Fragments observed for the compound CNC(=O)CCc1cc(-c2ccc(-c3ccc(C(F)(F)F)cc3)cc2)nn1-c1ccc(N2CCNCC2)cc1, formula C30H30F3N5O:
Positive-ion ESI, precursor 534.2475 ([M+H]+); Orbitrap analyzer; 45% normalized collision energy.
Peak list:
    257.140: 1000 [C14H17N4O+]
    247.073: 462
    503.206: 383 [C29H26F3N4O+]
    213.102: 301 [C13H13N2O+]
    534.248: 256 [C30H31F3N5O+]
    256.144: 221
    214.134: 173
    135.091: 159 [C8H11N2+]
    214.098: 153
    461.197: 104 [C27H24F3N4+]
    239.118: 97
    171.092: 89
    460.165: 87 [C27H21F3N3O+]
    169.076: 85
    215.129: 82 [C12H15N4+]
    418.155: 74
    287.187: 70
    354.110: 69
    211.087: 64 [C13H11N2O+]
    416.138: 60 [C25H17F3N3+]
